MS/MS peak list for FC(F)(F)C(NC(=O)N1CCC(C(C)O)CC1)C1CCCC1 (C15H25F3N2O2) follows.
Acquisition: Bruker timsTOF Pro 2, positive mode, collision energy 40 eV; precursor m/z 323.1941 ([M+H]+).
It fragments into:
large: 112.113 [C7H14N+], 130.124 [C7H16NO+]. medium: 70.066 [C4H8N+], 83.086 [C6H11+], 111.061 [C7H8F+], 131.068 [C7H9F2+]. small: 95.087 [C7H11+].
Ion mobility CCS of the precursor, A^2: 173.0
